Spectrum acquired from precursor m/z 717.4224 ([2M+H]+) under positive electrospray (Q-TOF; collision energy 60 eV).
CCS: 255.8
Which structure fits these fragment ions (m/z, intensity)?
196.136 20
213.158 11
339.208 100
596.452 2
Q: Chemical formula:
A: C18H28F2N2O3
Q: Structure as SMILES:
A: C1(C(N)=O)CCOC1CC1CCN(C(=O)C2CCC(F)(F)CC2)CC1
Q: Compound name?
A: (2R,3R)-2-{[1-(4,4-difluorocyclohexanecarbonyl)piperidin-4-yl]methyl}oxolane-3-carboxamide
